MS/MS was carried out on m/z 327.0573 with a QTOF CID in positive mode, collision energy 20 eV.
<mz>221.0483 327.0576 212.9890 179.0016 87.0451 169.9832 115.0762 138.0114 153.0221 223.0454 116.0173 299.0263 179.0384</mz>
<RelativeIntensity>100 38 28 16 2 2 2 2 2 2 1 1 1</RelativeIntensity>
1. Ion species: [M+H]+
2. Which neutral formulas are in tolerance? C18H12FO3P (-2.4 ppm), C14H15ClN2O3S (+2.6 ppm), C7H11F5N4O3S (+8.7 ppm); 107 CHNOPSFCl formulas within 10 ppm
3. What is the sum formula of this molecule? C14H15ClN2O3S
4. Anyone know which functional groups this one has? ester, thioether, benzene ring, aryl chloride
5. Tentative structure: n1nc(SC(CC)C(=O)OCC)oc1-c1ccccc1Cl
